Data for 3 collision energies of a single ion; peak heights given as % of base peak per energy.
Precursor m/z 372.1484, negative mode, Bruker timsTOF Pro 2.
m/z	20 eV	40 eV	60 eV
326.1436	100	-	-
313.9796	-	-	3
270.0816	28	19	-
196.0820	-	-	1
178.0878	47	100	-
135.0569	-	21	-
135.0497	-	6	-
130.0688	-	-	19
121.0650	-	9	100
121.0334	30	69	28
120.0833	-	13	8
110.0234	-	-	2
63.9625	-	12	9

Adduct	[M+HCOO]-
Fragments	326.1436 C16H24NO4S-; 270.0816 C12H16NO4S-; 178.0878 C10H12NO2-; 121.0334 C4H9O2S-; 120.0833 C8H10N-; 63.9625 O2S-
Formula	C16H25NO4S
Smiles	Cc1cccc(C)c1OCC(=O)NCCS(=O)(=O)C(C)(C)C
